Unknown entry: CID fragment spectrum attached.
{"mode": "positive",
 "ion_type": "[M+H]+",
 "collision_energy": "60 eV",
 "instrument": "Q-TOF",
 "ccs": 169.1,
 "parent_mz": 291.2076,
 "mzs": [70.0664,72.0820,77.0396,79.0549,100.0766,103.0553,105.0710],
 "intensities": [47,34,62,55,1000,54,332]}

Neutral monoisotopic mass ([M+H]+): 291.2076 - 1.0073 = 290.2003 Da
10 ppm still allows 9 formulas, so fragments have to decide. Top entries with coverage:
C10H26N8S +0.7 ppm, 72%
C17H26N2O2 +3.1 ppm, 100%
C12H24F2N6 -9.4 ppm, 72%
The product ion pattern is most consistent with C17H26N2O2 (mass error +3.1 ppm, RDBE 6).
With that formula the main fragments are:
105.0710 C8H9+, loss of C9H18N2O2
103.0553 C8H7+, loss of C9H20N2O2
100.0766 C5H10NO+, loss of C12H17NO; methylene-morpholinium
79.0549 C6H7+, loss of C11H20N2O2
77.0396 C6H5+, loss of C11H22N2O2; phenyl
72.0820 C4H10N+, loss of C13H17NO2
70.0664 C4H8N+, loss of C13H19NO2
Substructure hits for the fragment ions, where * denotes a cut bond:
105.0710 *Cc1ccc(C)cc1
103.0553 *Cc1ccc(C)cc1
100.0766 *CN1CCOCC1
79.0549 *c1ccc(*)cc1
So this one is N-[1-(4-methylphenyl)butan-2-yl]-2-(morpholin-4-yl)acetamide, C17H26N2O2, with SMILES C(=O)(CN1CCOCC1)NC(CC)Cc1ccc(C)cc1.
